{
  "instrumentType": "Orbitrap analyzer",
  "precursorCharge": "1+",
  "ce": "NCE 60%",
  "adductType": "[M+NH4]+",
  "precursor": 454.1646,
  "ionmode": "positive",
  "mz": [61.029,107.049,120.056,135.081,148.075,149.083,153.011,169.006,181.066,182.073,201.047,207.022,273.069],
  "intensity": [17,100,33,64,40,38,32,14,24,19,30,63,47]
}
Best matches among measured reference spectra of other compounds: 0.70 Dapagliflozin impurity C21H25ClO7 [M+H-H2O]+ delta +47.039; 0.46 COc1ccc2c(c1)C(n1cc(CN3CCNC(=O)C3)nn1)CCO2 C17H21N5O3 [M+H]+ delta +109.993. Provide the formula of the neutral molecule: C22H25ClO7. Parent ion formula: C22H29ClNO7+. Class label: Diphenylmethanes. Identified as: Ertugliflozin. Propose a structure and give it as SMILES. OC1C(O)C(O)C2(CO)COC1(c1ccc(Cl)c(Cc3ccc(OCC)cc3)c1)O2.
